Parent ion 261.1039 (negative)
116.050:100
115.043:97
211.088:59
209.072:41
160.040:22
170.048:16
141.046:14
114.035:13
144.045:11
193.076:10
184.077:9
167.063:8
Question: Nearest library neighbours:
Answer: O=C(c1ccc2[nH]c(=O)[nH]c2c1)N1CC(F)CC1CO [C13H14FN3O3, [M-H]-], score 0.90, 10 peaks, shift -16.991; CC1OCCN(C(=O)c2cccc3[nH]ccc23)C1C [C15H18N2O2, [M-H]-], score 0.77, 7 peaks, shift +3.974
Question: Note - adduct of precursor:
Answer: [M-H]-
Question: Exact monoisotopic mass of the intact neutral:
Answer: 262.1118
Question: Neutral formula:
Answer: C14H15FN2O2
Question: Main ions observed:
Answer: 211.088 C13H11N2O-; 209.072 C13H9N2O-; 170.048 C10H6N2O-; 116.050 C8H6N-; 115.043 C8H5N-
Question: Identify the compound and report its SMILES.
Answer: O=C(c1ccc2cc[nH]c2c1)N1CC(F)CC1CO
Question: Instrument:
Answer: Bruker timsTOF Pro 2
Question: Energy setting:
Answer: 40 eV
Question: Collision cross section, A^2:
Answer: 160.8
